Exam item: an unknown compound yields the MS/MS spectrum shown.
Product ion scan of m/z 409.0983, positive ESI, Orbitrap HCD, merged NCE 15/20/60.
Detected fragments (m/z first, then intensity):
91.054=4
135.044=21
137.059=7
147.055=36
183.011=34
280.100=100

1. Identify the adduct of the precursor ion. [M+H]+
2. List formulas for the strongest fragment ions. 280.100 C14H18NO3S+, 183.011 C8H7O3S+, 91.054 C7H7+
3. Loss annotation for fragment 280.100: C5H4ClNO
4. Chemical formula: C19H21ClN2O4S
5. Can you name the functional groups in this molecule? sulfonamide, benzene ring, pyridine, piperidine, aryl chloride
6. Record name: 3-chloro-4-{[1-(2,3-dihydro-1-benzofuran-5-sulfonyl)piperidin-4-yl]methoxy}pyridine
7. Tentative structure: O=S(=O)(c1ccc2c(c1)CCO2)N1CCC(COc2ccncc2Cl)CC1
